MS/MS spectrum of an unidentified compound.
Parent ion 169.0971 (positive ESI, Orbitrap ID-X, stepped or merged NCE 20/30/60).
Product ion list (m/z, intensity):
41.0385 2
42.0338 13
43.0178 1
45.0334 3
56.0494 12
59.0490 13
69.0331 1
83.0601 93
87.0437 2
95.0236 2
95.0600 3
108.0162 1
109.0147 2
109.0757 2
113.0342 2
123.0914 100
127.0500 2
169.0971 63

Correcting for [M+H]+, the parent compound comes out at 169.0971 - 1.0073 = 168.0898 Da.
If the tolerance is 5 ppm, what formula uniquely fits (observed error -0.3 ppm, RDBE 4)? C8H12N2O2
Interpretation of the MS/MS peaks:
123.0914 C7H11N2+, loss of formic acid (or H2O + CO) (CH2O2)
83.0601 C4H7N2+, loss of C4H6O2
59.0490 C3H7O+, loss of C5H6N2O
Product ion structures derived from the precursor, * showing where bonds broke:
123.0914 *C(C)(C)n1ccc(C)n1
83.0601 *n1ccc(C)n1
The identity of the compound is Cc1ccn(C(C)(C)C(=O)O)n1, formula C8H12N2O2.
